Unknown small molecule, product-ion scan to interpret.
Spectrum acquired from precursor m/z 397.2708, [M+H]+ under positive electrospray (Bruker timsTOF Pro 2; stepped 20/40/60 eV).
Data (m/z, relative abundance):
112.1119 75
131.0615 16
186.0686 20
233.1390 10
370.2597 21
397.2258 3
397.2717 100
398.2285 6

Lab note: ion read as [M+H]+, so M = 397.2708 - 1.0073 = 396.2635 Da.
How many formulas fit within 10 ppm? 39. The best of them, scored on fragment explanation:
C22H32N6O -0.6 ppm, 96%
C19H33FN6O2 -3.5 ppm, 96%
C20H37N4O2P -4.8 ppm, 96%
C16H34F2N6O3 -6.4 ppm, 89%
C25H36N2S +9.1 ppm, 83%
Result: C22H32N6O (-0.6 ppm, RDBE 10). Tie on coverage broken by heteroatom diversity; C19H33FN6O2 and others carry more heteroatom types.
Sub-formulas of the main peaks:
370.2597 C21H32N5O+, loss of hydrogen cyanide (CHN)
112.1119 C7H14N+, loss of C15H19N5O
Rough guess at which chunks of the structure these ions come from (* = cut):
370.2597 *CCN(CC*)CC1(C)CCN(C(=O)Cc2ccc(-n3cnnc3)cc2)CC1
112.1119 *CC1(C)CCN(*)CC1
Final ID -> CN1CCN(CC2(C)CCN(C(=O)Cc3ccc(-n4cnnc4)cc3)CC2)CC1 | C22H32N6O
